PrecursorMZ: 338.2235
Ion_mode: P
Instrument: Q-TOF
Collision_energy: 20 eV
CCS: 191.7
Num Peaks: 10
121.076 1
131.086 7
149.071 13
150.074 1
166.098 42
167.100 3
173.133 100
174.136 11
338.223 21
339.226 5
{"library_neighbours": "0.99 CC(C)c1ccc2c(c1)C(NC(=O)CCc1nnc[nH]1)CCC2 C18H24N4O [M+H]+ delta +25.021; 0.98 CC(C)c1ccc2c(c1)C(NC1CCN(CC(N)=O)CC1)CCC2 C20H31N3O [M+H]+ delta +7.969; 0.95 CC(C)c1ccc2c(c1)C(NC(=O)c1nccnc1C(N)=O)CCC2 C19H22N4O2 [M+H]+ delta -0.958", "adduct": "[M+H]+", "formula": "C21H27N3O", "precursor_ion": "C21H28N3O+", "fragments": "173.133 C13H17+, 166.098 C8H12N3O+, 149.071 C8H9N2O+", "groups": "amide; benzene ring; pyrazole", "smiles": "C1CCC(NC(=O)C2CC2c2cnn(C)c2)c2cc(C(C)C)ccc21"}
